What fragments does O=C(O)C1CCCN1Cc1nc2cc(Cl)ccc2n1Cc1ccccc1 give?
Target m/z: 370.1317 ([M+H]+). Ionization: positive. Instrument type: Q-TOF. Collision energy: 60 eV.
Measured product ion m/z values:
70.066:123 91.055:828 100.076:594 128.071:209 165.023:34 177.022:46 204.081:24 205.077:108 218.084:345 219.092:394 240.045:202 252.045:24 253.053:999 255.069:247
CCS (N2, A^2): 187.7
